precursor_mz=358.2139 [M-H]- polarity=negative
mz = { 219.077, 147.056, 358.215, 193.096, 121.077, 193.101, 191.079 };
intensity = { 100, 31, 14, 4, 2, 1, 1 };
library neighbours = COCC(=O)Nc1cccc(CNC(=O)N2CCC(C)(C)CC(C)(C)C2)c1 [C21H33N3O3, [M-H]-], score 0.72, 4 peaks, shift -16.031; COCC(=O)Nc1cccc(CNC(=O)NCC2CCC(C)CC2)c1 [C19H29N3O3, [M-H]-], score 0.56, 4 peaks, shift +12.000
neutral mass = 359.2209
candidate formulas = C11H31FN7O3P (+0.5 ppm), C20H29N3O3 (+0.8 ppm), C15H32F3N3OS (-1.8 ppm), C10H27F2N9O3 (+1.9 ppm), C14H31F2N3O5 (-5.6 ppm); 28 CHNOPSFCl formulas within 10 ppm
formula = C20H29N3O3
fragments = 219.077 C11H11N2O3-; 193.096 C10H13N2O2-; 147.056 C8H7N2O-
groups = amide; methoxy; urea; benzene ring
smiles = C1CCCCC2CN(C(=O)NCc3cccc(NC(=O)COC)c3)C2C1
instrument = Bruker timsTOF Pro 2
collision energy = 40 eV
ccs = 188.9
